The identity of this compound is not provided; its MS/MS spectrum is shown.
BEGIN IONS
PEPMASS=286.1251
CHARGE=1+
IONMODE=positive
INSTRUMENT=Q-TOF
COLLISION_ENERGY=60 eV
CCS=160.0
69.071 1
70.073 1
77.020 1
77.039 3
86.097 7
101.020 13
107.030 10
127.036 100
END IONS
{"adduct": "[M+H]+", "neutral_mass": "285.1176", "precursor_ion": "C14H18F2NO3+", "fragments": "127.036 C7H5F2+; 86.097 C5H12N+", "formula": "C14H17F2NO3", "rdbe": "6", "smiles": "CCC(C)C(NC(=O)Cc1ccc(F)cc1F)C(=O)O", "name": "(2S,3S)-2-[2-(2,4-difluorophenyl)acetamido]-3-methylpentanoic acid"}
